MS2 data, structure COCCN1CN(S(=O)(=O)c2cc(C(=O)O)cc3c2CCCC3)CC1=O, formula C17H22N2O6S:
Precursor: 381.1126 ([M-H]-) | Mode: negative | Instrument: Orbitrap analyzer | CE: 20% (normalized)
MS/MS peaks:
strong (>30%): 381.1123 [C17H21N2O6S-] 239.0376 [C11H11O4S-] 207.0438 [C6H11N2O4S-]
medium (5-30%): 195.0478 [C10H11O2S-] 143.0821 [C6H11N2O2-]
weak (<5%): 279.0805 [C13H15N2O3S-] 250.0536 [C12H12NO3S-]
